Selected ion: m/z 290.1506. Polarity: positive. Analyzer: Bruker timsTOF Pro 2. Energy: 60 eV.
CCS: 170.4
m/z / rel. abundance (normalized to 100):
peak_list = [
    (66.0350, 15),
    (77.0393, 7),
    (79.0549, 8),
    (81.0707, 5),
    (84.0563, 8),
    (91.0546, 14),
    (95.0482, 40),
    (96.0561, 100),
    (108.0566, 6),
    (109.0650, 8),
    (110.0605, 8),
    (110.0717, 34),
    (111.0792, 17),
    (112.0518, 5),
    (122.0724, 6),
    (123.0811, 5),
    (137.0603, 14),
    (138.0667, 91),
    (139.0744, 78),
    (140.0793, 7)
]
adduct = [M+H]+
formula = C15H19N3O3
smiles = n12c(nnc1COc1c(C)cc(OC)cc1C)COCC2
